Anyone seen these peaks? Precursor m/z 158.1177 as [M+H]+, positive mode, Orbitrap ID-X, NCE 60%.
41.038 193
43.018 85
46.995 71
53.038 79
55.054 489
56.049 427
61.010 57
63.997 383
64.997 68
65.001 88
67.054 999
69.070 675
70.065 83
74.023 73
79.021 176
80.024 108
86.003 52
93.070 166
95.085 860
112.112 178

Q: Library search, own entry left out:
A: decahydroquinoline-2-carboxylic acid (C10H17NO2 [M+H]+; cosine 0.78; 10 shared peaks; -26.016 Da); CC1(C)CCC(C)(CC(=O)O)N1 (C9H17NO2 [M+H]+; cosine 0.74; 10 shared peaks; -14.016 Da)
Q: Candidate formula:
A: C8H15NO2
Q: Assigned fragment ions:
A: 95.085 C7H11+; 69.070 C5H9+; 67.054 C5H7+
Q: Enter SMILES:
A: CC1CCC(C(=O)O)NC1C
Q: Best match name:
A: 5,6-Dimethylpiperidine-2-carboxylic acid
